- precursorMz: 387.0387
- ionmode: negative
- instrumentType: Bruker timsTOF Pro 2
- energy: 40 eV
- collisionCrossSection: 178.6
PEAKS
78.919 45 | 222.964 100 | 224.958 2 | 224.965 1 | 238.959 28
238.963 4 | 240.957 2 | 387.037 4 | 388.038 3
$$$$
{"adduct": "[M-H]-", "neutral_mass": "388.0456", "formula": "C15H21BrN2O3S", "fragments": "222.964 C9H6BrNO-; 78.919 Br-", "smiles": "CCC(CC)N(C)S(=O)(=O)c1cc2c(cc1Br)NC(=O)CC2"}
